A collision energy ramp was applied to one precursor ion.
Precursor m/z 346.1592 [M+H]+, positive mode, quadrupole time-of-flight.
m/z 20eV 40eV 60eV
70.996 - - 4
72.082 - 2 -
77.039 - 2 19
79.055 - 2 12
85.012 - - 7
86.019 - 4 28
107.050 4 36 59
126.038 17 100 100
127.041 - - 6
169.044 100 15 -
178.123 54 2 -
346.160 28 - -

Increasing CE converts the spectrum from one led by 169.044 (C7H9N2OS+) to one led by 126.038 (C6H8NS+).
What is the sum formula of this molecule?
C18H23N3O2S
Structural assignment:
Cc1nc(CNC(=O)N2Cc3ccccc3OC(C)(C)C2)sc1C
